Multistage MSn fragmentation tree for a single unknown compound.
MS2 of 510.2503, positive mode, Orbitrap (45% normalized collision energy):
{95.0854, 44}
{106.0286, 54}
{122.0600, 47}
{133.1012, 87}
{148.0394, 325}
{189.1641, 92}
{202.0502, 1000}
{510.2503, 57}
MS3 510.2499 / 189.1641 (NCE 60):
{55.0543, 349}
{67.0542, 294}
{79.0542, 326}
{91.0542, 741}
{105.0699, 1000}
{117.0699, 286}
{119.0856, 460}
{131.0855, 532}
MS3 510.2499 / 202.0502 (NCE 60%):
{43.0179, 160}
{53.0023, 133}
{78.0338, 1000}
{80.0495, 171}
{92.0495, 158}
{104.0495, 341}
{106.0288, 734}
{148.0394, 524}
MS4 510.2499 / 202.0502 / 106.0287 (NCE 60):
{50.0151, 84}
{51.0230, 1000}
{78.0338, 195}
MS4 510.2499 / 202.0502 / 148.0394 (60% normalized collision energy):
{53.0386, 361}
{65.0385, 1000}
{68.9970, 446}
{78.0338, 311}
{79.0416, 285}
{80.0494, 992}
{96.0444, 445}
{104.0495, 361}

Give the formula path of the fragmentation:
C29H36NO7+, minus C15H15NO7 gives C14H21+
C29H36NO7+, minus C18H28O4 gives C11H8NO3+, minus C3H2O gives C8H6NO2+
ADDUCT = [M+H]+
FORMULA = C29H35NO7
NAME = Pyripyropene O
SMILES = CC(=O)OC1CCC2(C)C3Cc4c(cc(-c5cccnc5)oc4=O)OC3(C)CCC2C1(C)COC(C)=O
REPORTED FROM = Aspergillus fumigatus
